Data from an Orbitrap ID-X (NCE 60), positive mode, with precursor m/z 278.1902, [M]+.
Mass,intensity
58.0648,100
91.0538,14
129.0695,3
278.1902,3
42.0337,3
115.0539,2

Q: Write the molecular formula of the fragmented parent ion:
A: C20H24N+
Q: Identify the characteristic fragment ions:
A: 58.0648 = dimethyliminium
Q: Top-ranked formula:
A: C20H24N+
Q: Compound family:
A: Benzene and substituted derivatives / Diphenylmethanes
Q: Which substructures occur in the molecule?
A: quaternary ammonium; benzene ring
Q: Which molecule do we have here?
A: Diphemanil
Q: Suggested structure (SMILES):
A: C[N+]1(C)CCC(=C(c2ccccc2)c2ccccc2)CC1
